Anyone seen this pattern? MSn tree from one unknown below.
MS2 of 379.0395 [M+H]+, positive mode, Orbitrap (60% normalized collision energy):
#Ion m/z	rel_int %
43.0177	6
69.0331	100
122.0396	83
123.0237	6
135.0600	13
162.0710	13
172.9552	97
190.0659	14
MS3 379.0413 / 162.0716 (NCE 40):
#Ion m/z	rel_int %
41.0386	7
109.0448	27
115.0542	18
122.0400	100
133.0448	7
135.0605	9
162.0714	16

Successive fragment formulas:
C18H14Cl2FN2O2+, minus C8H5Cl2NO2 gives C10H9FN+
Q: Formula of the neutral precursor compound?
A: C18H13Cl2FN2O2
Q: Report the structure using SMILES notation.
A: O=C(NCCc1coc(-c2ccc(F)cc2)n1)c1cccc(Cl)c1Cl
